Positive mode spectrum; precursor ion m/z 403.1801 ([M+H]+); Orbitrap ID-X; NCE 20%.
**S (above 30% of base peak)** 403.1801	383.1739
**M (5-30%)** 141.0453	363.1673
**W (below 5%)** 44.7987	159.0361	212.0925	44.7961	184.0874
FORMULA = C18H20F2N8O
SMILES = Cn1cc(C(=O)N2CC3CN(c4ncnc5c4ncn5C)CC3C2)c(C(F)F)n1
